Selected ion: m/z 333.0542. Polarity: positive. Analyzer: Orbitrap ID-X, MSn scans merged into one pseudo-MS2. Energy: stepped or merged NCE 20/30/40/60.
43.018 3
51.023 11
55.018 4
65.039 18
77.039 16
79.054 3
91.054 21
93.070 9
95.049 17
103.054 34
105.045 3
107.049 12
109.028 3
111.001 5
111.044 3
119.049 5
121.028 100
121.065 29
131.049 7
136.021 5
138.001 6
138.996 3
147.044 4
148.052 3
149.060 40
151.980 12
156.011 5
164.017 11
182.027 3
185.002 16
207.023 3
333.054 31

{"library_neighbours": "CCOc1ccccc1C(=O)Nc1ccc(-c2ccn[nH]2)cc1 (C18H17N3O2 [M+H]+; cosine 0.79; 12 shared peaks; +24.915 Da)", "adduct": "[M+H]+", "neutral_mass": "332.0467", "formula": "C15H12N2O5S", "fragments": "149.060 C9H9O2+, 121.028 C7H5O2+, 103.054 C8H7+", "diagnostic_ions": "77.039 = phenyl", "smiles": "c1ccc2c(c1)OCC(Cn1c(=O)n(O)c(=O)c3sccc31)O2"}
